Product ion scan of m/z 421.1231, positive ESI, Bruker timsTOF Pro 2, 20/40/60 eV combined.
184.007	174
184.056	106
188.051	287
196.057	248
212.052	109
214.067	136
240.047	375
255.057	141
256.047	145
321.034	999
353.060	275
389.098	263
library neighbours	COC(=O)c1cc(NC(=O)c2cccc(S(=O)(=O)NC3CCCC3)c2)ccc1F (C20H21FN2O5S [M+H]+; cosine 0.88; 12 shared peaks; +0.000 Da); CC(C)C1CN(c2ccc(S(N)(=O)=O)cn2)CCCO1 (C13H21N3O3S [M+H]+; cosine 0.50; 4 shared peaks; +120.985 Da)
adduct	[M+H]+
formula	C20H21FN2O5S
fragments	389.098 C19H18FN2O4S+, 353.060 C15H14FN2O5S+, 321.034 C14H10FN2O4S+, 240.047 C14H7FNO2+, 196.057 C13H7FN+
neutral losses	CH4O (methanol) to 389.098
smiles	COC(=O)c1ccc(F)c(NC(=O)c2cccc(S(=O)(=O)NC3CCCC3)c2)c1
name	methyl 3-[3-(cyclopentylsulfamoyl)benzamido]-4-fluorobenzoate
